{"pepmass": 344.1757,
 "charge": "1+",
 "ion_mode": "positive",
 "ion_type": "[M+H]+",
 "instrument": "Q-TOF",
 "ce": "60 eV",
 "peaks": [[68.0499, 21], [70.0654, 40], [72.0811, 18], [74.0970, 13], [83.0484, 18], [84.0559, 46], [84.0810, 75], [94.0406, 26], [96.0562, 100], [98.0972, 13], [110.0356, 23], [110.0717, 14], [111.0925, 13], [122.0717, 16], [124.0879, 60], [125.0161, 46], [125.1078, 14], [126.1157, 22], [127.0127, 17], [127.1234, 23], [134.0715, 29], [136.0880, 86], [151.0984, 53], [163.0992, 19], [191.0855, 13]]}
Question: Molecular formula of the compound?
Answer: C14H25N5O3S
Question: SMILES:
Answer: C1CCN(c2ccnn2CC)C(=O)C1NS(=O)(=O)N(CC)CC
